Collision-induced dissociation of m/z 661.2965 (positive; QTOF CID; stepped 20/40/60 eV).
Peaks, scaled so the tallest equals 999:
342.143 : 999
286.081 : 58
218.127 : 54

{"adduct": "[2M+Na]+", "formula": "C16H21N3O4", "fragments": "342.143 C16H21N3NaO4+, 286.081 C12H13N3NaO4+, 218.127 C10H17N3NaO+", "smiles": "Cc1cc(C(=O)N(C)Cc2ccc(C(=O)O)o2)nn1C(C)(C)C", "name": "5-{[1-(1-tert-butyl-5-methyl-1H-pyrazol-3-yl)-N-methylformamido]methyl}furan-2-carboxylic acid"}
